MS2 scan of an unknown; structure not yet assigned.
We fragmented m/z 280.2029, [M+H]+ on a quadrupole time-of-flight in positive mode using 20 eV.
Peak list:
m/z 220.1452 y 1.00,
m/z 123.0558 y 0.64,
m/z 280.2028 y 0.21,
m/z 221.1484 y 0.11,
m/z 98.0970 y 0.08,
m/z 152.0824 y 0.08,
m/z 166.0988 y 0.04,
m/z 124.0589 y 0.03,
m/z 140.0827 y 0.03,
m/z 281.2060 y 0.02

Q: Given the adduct [M+H]+, what is the neutral mass? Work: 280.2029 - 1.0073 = 279.1956 Da.
9 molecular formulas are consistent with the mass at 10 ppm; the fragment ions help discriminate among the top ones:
C8H25N9S +0.9 ppm, 92%
C13H30NO3P -2.5 ppm, 92%
C15H25N3O2 +3.4 ppm, 92%
C10H26ClN7 +6.5 ppm, 91%
Fragment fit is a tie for C15H25N3O2 and C8H25N9S. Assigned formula C15H25N3O2 (+3.4 ppm, RDBE 5).
My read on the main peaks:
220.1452 C12H18N3O+, loss of C3H8O
166.0988 C8H12N3O+, loss of C7H14O
152.0824 C7H10N3O+, loss of C8H16O
123.0558 C6H7N2O+, loss of C9H19NO
98.0970 C6H12N+, loss of C9H14N2O2
What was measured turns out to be CCCOC1CCCN(C(=O)c2n[nH]c(C)c2C)CC1, i.e. C15H25N3O2.
